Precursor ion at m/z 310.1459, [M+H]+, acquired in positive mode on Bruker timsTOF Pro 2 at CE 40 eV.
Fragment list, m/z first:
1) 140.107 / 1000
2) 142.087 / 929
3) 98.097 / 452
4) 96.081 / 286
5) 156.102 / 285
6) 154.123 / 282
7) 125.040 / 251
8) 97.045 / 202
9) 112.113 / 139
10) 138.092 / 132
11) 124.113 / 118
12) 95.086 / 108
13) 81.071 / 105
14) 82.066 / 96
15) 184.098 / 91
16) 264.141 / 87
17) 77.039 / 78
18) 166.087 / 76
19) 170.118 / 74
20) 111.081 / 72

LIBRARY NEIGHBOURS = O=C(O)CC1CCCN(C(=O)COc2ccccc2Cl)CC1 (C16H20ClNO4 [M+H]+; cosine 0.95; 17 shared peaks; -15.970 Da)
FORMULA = C16H20FNO4
SMILES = O=C(O)CC1CCCN(C(=O)COc2ccccc2F)CC1
